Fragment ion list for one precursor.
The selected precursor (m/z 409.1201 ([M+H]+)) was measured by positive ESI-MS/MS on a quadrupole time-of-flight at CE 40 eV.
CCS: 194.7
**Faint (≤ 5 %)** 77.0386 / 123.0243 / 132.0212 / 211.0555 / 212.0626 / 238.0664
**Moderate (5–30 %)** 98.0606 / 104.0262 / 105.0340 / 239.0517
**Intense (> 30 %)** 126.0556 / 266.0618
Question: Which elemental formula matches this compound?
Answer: C22H17FN2O5
Question: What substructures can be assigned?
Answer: ester, imide, benzene ring, aryl fluoride
Question: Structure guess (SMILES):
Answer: O=C(OCCN1C(=O)CCC1=O)c1ccccc1-c1ncc(-c2ccc(F)cc2)o1
